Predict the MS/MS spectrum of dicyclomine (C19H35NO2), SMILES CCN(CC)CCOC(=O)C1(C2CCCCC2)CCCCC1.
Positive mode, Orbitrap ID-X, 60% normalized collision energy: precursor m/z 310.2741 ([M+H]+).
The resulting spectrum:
44.0495 [8] = C2H6N+
45.0335 [3] = C2H5O+
55.0541 [80] = C4H7+
67.0541 [40] = C5H7+
69.0697 [10] = C5H9+
72.0806 [14] = C4H10N+
73.0283 [17] = C3H5O2+
81.0697 [26] = C6H9+
83.0854 [100] = C6H11+
93.0698 [5] = C7H9+
95.0854 [52] = C7H11+
97.1011 [8] = C7H13+
100.1120 [27] = C6H14N+
109.1011 [63] = C8H13+
123.1167 [5] = C9H15+
155.1066 [35] = C9H15O2+
